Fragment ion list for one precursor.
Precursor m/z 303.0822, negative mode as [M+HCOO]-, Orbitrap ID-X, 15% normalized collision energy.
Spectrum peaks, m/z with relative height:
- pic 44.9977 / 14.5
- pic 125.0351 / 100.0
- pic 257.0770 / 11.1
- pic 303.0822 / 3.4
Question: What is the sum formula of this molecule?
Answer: C10H14N2O6
Question: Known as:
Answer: 3-Methyluridine
Question: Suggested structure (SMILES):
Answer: Cn1c(=O)ccn(C2OC(CO)C(O)C2O)c1=O
